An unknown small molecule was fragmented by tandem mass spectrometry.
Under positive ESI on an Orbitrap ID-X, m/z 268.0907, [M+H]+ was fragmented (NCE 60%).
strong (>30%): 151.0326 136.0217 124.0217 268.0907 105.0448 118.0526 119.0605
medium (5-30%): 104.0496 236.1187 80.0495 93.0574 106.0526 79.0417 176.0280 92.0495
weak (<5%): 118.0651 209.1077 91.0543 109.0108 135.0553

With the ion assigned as [M+H]+, the free molecule has mass 268.0907 - 1.0073 = 267.0834.
A 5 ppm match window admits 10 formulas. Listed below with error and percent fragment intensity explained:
C15H13N3S +1.5 ppm, 99%
C12H14FN3OS -2.8 ppm, 94%
C14H15ClFNO +3.0 ppm, 38%
Since C15H13N3S explains more fragment intensity than any rival, it was chosen (+1.5 ppm, RDBE 11).
Interpretation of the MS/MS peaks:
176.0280 C8H6N3S+, loss of C7H8
104.0496 C7H6N+, loss of C8H8N2S
93.0574 C6H7N+, loss of C9H7N2S
92.0495 C6H6N+, loss of C9H8N2S
91.0543 C7H7+, loss of C8H7N3S
80.0495 C5H6N+, loss of C10H8N2S
79.0417 C5H5N+, loss of C10H9N2S
Each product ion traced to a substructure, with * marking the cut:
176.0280 *Nc1nc(-c2ccncc2)cs1
104.0496 *Nc1cccc(C)c1
93.0574 *Nc1cccc(*)c1
92.0495 *Nc1cccc(*)c1
What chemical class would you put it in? Aniline and substituted anilines
Pretty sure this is Cc1cccc(Nc2nc(-c3ccncc3)cs2)c1 - formula checks out as C15H13N3S.
